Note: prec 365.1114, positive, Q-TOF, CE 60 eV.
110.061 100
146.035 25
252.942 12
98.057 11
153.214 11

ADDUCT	[M+Na]+
CANDIDATE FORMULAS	C18H18N2O5 (+1.8 ppm), C14H22F3O4P (+4.1 ppm), C11H21ClF2N6S (+4.9 ppm), C9H20F5N4O2P (-6.5 ppm); 76 CHNOPSFCl formulas within 10 ppm
FORMULA	C18H18N2O5
FRAGMENTS	146.035 C7H7NaO2+, 110.061 C6H8NO+
GROUPS	imide, methoxy, carbamate, benzene ring
SMILES	C1CCCC12OC(=O)N(Cc1ncc(-c3cccc(OC)c3)o1)C2=O
